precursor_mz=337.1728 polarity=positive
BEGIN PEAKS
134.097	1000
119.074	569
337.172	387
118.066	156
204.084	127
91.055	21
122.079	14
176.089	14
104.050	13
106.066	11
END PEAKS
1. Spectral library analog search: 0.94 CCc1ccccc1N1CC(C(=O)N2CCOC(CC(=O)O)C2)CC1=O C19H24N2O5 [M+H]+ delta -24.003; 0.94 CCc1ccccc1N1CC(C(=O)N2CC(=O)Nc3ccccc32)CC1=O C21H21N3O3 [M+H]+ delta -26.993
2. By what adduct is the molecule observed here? [M+H]+
3. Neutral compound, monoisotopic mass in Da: 336.1649
4. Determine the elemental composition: C18H22F2N2O2
5. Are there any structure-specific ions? 91.055 = benzyl/tropylium
6. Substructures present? amide, lactam, benzene ring
7. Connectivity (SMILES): CCc1ccccc1N1CC(C(=O)N2CC(CC(F)F)C2)CC1=O
8. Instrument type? Bruker timsTOF Pro 2
9. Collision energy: 20/40/60 eV combined
10. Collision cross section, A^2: 181.3
